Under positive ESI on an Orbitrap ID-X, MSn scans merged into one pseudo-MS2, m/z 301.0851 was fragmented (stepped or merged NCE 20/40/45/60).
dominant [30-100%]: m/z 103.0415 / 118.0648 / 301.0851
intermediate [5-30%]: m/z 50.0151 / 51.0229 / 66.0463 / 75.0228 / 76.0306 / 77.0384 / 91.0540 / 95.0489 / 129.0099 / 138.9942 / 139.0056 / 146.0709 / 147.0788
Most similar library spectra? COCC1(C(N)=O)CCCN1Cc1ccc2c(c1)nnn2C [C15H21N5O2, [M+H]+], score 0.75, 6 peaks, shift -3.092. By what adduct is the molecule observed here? [M+H]+. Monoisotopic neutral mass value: 300.0778. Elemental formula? C15H13ClN4O. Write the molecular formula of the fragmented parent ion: C15H14ClN4O+. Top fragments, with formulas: 147.0788 C8H9N3+; 138.9942 C7H4ClO+; 118.0648 C8H8N+; 103.0415 C7H5N+; 76.0306 C6H4+. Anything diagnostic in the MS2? 91.0540 = benzyl/tropylium; 77.0384 = phenyl. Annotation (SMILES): Cn1nnc2cc(CNC(=O)c3cccc(Cl)c3)ccc21. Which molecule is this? 3-CHLORO-N-[(1-METHYL-1H-1,2,3-BENZOTRIAZOL-5-YL)METHYL]BENZAMIDE.
